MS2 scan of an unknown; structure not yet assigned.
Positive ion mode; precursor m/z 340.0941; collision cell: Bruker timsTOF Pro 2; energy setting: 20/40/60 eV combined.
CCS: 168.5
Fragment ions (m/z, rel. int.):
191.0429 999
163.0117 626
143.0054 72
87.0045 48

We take [M+H]+, so the intact neutral weighs 340.0941 - 1.0073 = 339.0868 Da.
84 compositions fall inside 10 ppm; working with C12H16F3N3O3S (+1.1 ppm; RDBE 5).
Product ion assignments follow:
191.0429 C7H6F3N2O+, loss of C5H11NO2S
163.0117 C5H2F3N2O+, loss of C7H15NO2S
143.0054 C5HF2N2O+, loss of C7H16FNO2S
Fragments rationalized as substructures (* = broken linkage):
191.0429 *C(=O)c1cn(CC)nc1C(F)(F)F
163.0117 *C(=O)c1cn(*)nc1C(F)(F)F
We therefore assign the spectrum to c1c(C(=O)N(C)C2CCS(=O)(=O)C2)c(C(F)(F)F)nn1CC, a compound of formula C12H16F3N3O3S.
